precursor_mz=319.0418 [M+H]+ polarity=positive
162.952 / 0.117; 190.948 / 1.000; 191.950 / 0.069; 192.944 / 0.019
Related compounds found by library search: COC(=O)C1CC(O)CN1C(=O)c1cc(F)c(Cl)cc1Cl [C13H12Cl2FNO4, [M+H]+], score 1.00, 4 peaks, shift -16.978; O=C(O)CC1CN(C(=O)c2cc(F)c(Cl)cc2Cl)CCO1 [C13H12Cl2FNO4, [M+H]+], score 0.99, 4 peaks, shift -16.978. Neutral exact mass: 318.0338. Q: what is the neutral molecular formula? C13H13Cl2FN2O2. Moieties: amide; benzene ring; pyrrolidine; aryl fluoride; aryl chloride. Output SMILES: CC1CN(C(=O)c2cc(F)c(Cl)cc2Cl)CC1C(N)=O. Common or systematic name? (3S,4S)-1-(2,4-dichloro-5-fluorobenzoyl)-4-methylpyrrolidine-3-carboxamide. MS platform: Bruker timsTOF Pro 2. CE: 40 eV. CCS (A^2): 165.8.
